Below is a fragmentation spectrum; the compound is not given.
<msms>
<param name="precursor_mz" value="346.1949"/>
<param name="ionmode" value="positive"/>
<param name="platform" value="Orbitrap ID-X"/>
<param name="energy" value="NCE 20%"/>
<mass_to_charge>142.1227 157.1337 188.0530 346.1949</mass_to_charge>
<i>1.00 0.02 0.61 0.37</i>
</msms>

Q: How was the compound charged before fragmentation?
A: [M+H]+
Q: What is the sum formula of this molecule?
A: C19H27N3OS
Q: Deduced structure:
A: COCCN1CCC(NCc2ccc(-c3scnc3C)cc2)CC1
